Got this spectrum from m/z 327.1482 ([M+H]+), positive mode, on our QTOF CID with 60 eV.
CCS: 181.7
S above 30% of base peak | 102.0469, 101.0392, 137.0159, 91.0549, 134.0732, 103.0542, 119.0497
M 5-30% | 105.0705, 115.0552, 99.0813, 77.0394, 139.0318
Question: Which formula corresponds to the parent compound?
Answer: C16H23ClN2O3
Question: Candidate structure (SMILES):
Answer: COCC(NC(=O)NCC1CCOCC1)c1ccc(Cl)cc1
